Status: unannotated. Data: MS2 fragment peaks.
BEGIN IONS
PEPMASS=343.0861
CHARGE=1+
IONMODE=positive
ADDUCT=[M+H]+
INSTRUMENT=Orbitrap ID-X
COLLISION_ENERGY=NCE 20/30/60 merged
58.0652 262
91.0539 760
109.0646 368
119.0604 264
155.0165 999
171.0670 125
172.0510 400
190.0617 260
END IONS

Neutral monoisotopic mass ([M+H]+): 343.0861 - 1.0073 = 342.0788 Da
52 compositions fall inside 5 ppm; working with C16H14N4O3S (+0.5 ppm; RDBE 12).
Observed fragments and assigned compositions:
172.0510 C9H6N3O+, loss of C7H9NO2S
171.0670 C9H7N4+, loss of C7H8O3S
155.0165 C7H7O2S+, loss of C9H8N4O
91.0539 C7H7+, loss of C9H8N4O3S
Parts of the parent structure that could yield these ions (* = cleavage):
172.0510 *C(=O)c1cnn(-c2ccccc2)n1
155.0165 *S(=O)(=O)c1ccc(C)cc1
91.0539 *c1ccc(C)cc1
Compound: S(=O)(=O)(NC(=O)c1cnn(-c2ccccc2)n1)c1ccc(C)cc1; Formula: C16H14N4O3S
